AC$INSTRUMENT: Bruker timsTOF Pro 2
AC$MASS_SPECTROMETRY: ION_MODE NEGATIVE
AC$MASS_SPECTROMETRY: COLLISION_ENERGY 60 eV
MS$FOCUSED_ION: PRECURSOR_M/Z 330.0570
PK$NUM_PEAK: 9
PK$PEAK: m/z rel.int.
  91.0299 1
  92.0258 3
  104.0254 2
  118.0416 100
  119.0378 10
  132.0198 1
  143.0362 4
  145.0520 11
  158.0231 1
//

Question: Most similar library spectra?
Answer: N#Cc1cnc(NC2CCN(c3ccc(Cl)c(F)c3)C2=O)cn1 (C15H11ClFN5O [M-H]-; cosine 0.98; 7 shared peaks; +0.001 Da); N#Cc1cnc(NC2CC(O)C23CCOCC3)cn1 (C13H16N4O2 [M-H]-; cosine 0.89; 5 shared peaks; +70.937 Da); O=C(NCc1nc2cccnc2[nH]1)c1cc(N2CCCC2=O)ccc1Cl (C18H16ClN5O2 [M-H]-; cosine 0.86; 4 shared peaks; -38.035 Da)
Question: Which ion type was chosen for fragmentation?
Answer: [M-H]-
Question: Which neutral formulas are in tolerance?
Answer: C15H11ClFN5O (+2.0 ppm), C9H13ClF3N5O3 (-4.9 ppm), C10H20Cl2N3O3P (+7.1 ppm), C11H15FN5O2PS (-7.7 ppm), C13H13N7S2 (-9.4 ppm); 76 CHNOPSFCl formulas within 10 ppm
Question: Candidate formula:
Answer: C15H11ClFN5O
Question: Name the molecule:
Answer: 5-{[1-(3-chloro-4-fluorophenyl)-2-oxopyrrolidin-3-yl]amino}pyrazine-2-carbonitrile
Question: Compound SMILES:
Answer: N#Cc1cnc(NC2CCN(c3ccc(F)c(Cl)c3)C2=O)cn1
